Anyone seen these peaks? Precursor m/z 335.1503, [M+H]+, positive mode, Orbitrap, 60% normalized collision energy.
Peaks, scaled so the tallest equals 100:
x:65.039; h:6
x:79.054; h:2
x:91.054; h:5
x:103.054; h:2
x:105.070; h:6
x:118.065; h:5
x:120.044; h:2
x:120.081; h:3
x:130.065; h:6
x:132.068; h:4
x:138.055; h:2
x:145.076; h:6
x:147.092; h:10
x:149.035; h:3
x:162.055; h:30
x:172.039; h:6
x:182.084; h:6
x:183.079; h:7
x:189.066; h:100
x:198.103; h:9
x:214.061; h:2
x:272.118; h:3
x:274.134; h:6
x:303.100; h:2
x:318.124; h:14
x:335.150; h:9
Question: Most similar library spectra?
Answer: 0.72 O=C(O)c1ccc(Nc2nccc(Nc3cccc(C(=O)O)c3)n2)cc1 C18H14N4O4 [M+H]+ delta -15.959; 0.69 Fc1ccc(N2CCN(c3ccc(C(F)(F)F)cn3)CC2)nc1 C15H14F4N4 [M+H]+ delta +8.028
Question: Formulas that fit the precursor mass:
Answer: C19H18N4O2 (+0.1 ppm), C12H23F4N2O2P (-0.9 ppm), C13H23ClF4N2O (-1.4 ppm), C18H22O6 (+4.1 ppm); 29 CHNOPSFCl formulas within 5 ppm
Question: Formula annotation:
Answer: C19H18N4O2
Question: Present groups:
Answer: carboxylic acid; aniline nitrogen; benzene ring; pyrimidine
Question: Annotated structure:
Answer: Cc1cc(C)cc(Nc2nccc(Nc3ccc(C(=O)O)cc3)n2)c1
